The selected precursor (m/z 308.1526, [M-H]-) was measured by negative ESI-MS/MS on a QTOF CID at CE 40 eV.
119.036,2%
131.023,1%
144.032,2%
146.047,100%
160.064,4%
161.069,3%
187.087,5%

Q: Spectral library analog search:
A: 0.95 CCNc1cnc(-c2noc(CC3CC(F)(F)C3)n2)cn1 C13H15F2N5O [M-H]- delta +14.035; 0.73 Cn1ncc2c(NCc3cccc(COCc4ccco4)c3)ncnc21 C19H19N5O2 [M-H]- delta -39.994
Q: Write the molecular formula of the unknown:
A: C17H19N5O
Q: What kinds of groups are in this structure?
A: benzene ring
Q: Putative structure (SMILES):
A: CCNc1cnc(-c2noc(CCc3ccccc3C)n2)cn1
